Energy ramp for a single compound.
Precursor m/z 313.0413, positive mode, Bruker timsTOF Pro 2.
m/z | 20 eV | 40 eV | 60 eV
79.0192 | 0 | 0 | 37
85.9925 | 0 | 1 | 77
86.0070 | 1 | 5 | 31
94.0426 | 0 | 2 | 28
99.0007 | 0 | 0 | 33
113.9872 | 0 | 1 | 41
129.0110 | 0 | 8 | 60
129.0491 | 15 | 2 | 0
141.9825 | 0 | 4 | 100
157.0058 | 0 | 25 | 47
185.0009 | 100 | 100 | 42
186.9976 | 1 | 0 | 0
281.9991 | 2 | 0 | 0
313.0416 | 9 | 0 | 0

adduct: [M+H]+
formula: C13H13ClN2O3S
smiles: C(c1nccs1)N(C)C(=O)c1cc(Cl)c(O)c(OC)c1
